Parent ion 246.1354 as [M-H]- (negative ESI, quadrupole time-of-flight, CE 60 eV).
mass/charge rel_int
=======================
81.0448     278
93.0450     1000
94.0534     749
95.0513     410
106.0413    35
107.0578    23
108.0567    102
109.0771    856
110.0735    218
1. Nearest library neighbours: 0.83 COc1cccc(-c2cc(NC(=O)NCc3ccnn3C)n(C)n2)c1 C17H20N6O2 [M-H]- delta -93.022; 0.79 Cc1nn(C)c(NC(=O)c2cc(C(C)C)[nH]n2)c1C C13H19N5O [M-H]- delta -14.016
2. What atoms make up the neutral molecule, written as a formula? C12H17N5O
3. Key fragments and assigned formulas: 109.0771 C6H9N2-, 94.0534 C5H6N2-, 93.0450 C5H5N2-
4. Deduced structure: Cc1cc(NC(=O)c2cc(C(C)C)[nH]n2)n(C)n1
